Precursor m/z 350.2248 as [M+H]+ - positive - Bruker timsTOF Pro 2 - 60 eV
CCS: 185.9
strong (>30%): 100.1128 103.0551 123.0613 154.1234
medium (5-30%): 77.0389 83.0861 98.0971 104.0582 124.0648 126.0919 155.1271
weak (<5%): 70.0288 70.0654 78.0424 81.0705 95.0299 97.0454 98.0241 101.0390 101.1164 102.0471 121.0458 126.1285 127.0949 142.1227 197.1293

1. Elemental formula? C19H28FN3O2
2. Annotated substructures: amide; urea; benzene ring; aryl fluoride
3. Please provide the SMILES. CC(c1ccccc1F)N(C)C(=O)NCCC(=O)N1CCCCCC1
